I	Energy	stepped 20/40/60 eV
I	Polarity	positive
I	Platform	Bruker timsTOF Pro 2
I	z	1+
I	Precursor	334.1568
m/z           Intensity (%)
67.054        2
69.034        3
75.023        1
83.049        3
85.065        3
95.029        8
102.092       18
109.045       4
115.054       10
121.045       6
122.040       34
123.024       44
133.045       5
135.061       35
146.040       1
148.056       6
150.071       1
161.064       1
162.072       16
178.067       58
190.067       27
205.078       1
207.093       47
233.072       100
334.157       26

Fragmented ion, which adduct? [M+H]+
Neutral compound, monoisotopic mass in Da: 333.1489
Which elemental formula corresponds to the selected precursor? C17H21FN3O3+
Label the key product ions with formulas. 233.072 C12H10FN2O2+, 207.093 C11H12FN2O+, 190.067 C11H9FNO+, 178.067 C10H9FNO+, 102.092 C5H12NO+
Ion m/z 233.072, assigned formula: C12H10FN2O2+
Neutral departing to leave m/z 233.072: C5H11NO
Which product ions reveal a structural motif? 109.045 = fluorobenzyl
Give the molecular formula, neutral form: C17H20FN3O3
What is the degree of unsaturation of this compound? 9
Which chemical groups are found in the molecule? urea; benzene ring; aryl fluoride
Resolved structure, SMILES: O=C(NCCc1coc(-c2ccc(F)cc2)n1)NCC1CCOC1
